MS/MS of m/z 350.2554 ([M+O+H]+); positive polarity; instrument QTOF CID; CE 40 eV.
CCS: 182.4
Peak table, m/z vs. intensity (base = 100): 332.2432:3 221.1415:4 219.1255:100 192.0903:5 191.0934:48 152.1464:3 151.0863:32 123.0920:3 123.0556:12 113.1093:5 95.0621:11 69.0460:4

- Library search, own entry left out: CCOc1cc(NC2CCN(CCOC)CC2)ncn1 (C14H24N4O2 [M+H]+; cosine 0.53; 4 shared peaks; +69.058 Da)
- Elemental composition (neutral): C18H31N5O
- Which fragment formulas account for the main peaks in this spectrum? 219.1255 C11H15N4O+; 191.0934 C9H11N4O+; 151.0863 C8H11N2O+; 123.0556 C6H7N2O+; 95.0621 C5H7N2+
- Substructures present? tertiary amine, urea, pyrazole
- Please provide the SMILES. O=C(NCCn1cccn1)N1CCCN(CC2CCCCC2)CC1
